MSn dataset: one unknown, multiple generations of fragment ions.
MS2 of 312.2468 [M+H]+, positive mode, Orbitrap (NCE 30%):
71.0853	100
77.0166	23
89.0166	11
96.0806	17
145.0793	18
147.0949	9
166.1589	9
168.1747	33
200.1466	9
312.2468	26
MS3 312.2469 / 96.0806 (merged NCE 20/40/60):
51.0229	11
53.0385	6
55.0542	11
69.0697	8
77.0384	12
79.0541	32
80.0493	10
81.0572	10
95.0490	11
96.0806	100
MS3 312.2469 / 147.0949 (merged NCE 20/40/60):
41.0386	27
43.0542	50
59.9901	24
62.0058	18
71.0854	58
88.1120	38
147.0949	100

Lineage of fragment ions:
C17H34N3S+, minus C11H24N2S gives C6H10N+
C17H34N3S+, minus C11H19N gives C6H15N2S+
{"formula": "C17H33N3S", "smiles": "CCC(C)(C)C1CCC2(CC1)N=C(S)N(CCC(C)C)N2"}
